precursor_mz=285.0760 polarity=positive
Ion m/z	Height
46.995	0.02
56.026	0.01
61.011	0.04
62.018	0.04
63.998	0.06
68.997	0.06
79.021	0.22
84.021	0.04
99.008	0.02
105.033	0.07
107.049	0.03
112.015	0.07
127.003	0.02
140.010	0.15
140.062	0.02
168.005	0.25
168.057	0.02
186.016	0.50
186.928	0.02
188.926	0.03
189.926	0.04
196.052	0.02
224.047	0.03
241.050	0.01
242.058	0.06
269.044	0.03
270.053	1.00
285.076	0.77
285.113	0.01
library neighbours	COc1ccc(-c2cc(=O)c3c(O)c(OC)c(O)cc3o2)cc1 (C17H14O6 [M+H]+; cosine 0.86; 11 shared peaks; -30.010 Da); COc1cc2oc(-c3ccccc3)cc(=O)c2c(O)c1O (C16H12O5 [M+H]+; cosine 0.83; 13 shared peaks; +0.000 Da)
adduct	[M+H]+
candidate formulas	C16H12O5 (+0.9 ppm), C9H12N6O3S (-1.5 ppm), C9H9F5N4O (-3.3 ppm), C17H8N4O (-3.8 ppm), C10H13N4O4P (+4.5 ppm); 21 CHNOPSFCl formulas within 5 ppm
formula	C16H12O5
class	Phenylpropanoids and polyketides > Flavonoids > O-methylated flavonoids
smiles	COc1c(O)cc2oc(-c3ccccc3)cc(=O)c2c1O
name	Oroxylin A
reported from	Scutellaria baicalensis, Scutellaria lateriflora and others
instrument	Orbitrap ID-X
collision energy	stepped or merged NCE 20/45/60
